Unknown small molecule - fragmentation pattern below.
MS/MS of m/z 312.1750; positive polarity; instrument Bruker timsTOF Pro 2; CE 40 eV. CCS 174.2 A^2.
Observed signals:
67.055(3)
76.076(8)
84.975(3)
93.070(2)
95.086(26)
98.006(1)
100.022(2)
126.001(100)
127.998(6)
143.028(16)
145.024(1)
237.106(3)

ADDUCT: [M+H]+
FORMULA: C15H25N3O2S
SMILES: s1cc(C(=O)NCC2(N(C)CCO)CCCCC2)c(C)n1
NAME: N-({1-[(2-hydroxyethyl)(methyl)amino]cyclohexyl}methyl)-3-methyl-1,2-thiazole-4-carboxamide
